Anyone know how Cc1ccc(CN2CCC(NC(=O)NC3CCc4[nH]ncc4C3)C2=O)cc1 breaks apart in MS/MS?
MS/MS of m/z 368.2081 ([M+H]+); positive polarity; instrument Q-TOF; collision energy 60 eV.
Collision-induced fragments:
mz[105.0705]=100 [C8H9+]
mz[103.0546]=8 [C8H7+]
mz[79.0544]=6 [C6H7+]
mz[77.0391]=4 [C6H5+]
Ion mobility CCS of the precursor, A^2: 198.5
